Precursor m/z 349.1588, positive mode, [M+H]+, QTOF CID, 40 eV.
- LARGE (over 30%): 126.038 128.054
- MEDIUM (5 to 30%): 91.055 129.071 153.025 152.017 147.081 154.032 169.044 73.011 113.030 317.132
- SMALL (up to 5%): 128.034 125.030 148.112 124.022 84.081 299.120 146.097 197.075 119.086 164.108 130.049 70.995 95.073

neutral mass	348.1508
formula	C18H24N2O3S
fragments	128.054 C6H10NS+, 126.038 C6H8NS+, 91.055 C7H7+
smiles	COC(C)c1nc(C)c(C(=O)NC(C)C(O)Cc2ccccc2)s1
